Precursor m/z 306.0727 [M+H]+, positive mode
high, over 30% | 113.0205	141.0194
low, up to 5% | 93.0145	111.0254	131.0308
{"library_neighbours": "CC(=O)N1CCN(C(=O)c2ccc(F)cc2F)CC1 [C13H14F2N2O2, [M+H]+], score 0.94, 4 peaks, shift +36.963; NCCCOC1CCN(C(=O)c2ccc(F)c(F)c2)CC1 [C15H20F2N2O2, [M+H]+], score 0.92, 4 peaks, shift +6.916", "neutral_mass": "305.0646", "candidate_formulas": "C11H13F2N3O3S (+2.8 ppm), C9H15F3NO5P (+4.7 ppm), C12H12N5O3P (-7.7 ppm); 58 CHNOPSFCl formulas within 10 ppm", "formula": "C11H13F2N3O3S", "smiles": "NS(=O)(=O)N1CCN(C(=O)c2ccc(F)c(F)c2)CC1", "instrument": "Bruker timsTOF Pro 2", "collision_energy": "60 eV", "ccs": "162.5"}
